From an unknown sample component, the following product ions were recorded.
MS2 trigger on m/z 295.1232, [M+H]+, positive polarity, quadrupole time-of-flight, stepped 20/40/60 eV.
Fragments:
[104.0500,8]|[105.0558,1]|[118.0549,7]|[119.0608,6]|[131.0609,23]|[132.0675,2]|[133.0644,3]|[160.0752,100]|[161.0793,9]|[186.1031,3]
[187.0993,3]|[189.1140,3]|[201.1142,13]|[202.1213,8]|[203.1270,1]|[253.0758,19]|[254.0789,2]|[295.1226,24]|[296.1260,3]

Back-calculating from [M+H]+, 295.1232 - 1.0073 yields a neutral mass of 294.1159 Da.
formula_candidates=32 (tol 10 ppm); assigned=C13H18N4O2S; error=+3.0 ppm; rdbe=7
My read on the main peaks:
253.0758 C10H13N4O2S+, loss of propene (C3H6)
201.1142 C11H13N4+, loss of C2H6O2S
187.0993 C10H11N4+, loss of C3H8O2S
186.1031 C11H12N3+, loss of C2H7NO2S
Parts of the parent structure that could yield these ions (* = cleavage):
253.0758 *n1cnnc1-c1ccccc1NS(=O)(=O)CC
201.1142 *Nc1ccccc1-c1nncn1C(C)C
186.1031 *c1ccccc1-c1nncn1C(C)C
Record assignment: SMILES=CCS(=O)(=O)Nc1ccccc1-c1nncn1C(C)C; formula=C13H18N4O2S
Some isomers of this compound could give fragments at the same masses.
